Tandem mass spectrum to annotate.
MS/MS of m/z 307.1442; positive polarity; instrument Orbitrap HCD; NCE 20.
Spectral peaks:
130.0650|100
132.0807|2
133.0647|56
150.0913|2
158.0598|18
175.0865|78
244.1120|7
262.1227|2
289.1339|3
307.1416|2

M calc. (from [M+H]+): 307.1442 - 1.0073 = 306.1369 Da
Within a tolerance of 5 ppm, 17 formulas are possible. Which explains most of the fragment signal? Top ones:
C19H18N2O2 +0.3 ppm, 100%
C14H19ClN6 +3.1 ppm, 67%
C16H19FN2O3 -3.4 ppm, 97%
C7H21F2N6O3P -3.8 ppm, 97%
Note: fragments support C19H18N2O2 best. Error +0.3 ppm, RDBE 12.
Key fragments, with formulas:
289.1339 C19H17N2O+, loss of water (H2O)
175.0865 C10H11N2O+, loss of C9H8O
158.0598 C10H8NO+, loss of C9H11NO
133.0647 C9H9O+, loss of C10H10N2O
130.0650 C9H8N+, loss of C10H11NO2; indolylmethyl (quinolinium)
Conclusion: N-[(1R,2S)-2-hydroxy-2,3-dihydro-1H-inden-1-yl]-2-(1H-indol-3-yl)acetamide, C19H18N2O2, O=C(Cc1c[nH]c2ccccc12)NC1c2ccccc2CC1O.
No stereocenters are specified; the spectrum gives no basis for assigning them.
